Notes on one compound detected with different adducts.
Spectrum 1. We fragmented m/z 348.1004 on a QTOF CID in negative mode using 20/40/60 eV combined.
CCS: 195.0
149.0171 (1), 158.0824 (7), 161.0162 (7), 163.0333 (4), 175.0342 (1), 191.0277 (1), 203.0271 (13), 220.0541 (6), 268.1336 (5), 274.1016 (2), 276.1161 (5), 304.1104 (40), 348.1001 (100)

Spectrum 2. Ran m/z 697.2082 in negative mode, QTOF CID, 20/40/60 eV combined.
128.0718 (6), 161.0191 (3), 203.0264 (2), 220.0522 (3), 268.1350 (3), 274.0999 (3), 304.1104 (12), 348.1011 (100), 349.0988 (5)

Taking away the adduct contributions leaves 349.1077 from 348.1004 as [M-H]-; 349.1077 from 697.2082 as [2M-H]-.
{"formula": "C18H20ClNO4", "fragments": "from the [M-H]- precursor, 304.1104 C17H19ClNO2-, 220.0541 C12H11ClNO-, 203.0271 C12H8ClO-, 161.0162 C10H6Cl-, 158.0824 C7H12NO3-", "smiles": "O=C(O)CN(C(=O)C1C2Cc3c(Cl)cccc3C21)C1CCOCC1", "name": "2-(1-{5-chloro-1H,1aH,6H,6aH-cyclopropa[a]inden-1-yl}-N-(oxan-4-yl)formamido)acetic acid"}
